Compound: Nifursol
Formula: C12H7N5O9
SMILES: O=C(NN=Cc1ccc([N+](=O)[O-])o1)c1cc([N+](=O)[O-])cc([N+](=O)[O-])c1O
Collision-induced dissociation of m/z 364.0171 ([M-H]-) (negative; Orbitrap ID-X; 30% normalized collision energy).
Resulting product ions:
45.9933:8 181.9968:100 183.0045:30 207.9996:6 209.9915:5 226.0101:29 245.0199:4 364.0153:23
